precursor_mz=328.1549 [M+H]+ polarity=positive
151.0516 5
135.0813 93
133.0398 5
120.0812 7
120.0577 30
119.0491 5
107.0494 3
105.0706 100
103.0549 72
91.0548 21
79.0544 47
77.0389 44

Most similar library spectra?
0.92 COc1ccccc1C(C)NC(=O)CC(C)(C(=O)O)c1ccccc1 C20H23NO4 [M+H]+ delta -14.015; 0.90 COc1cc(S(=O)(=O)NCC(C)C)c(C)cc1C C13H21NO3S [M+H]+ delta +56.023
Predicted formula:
C19H21NO4
Determine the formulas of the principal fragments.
135.0813 C9H11O+, 105.0706 C8H9+, 103.0549 C8H7+
Structurally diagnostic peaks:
91.0548 = benzyl/tropylium, 77.0389 = phenyl
What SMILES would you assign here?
COc1ccc(C(C)C(=O)NCC(C(=O)O)c2ccccc2)cc1
Which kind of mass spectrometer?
Bruker timsTOF Pro 2
Which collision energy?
60 eV
CCS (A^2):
173.9
